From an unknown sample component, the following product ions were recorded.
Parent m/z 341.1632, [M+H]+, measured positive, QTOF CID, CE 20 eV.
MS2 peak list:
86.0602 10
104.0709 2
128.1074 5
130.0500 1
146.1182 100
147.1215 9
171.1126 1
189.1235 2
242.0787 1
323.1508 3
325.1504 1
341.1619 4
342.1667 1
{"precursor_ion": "C17H26ClN2O3+", "formula": "C17H25ClN2O3", "smiles": "CCC(NC(=O)N1CCOCC1CC(C)O)c1cccc(Cl)c1"}
